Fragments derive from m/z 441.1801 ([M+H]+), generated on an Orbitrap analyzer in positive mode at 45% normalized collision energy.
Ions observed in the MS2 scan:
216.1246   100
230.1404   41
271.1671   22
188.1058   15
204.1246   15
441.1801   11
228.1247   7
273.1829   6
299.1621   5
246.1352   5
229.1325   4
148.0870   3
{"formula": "C22H25ClN6O2", "smiles": "Cc1cc(C)n(-c2cc(N3CCN(C(=O)COc4ccc(Cl)cc4)CC3)nc(C)n2)n1"}
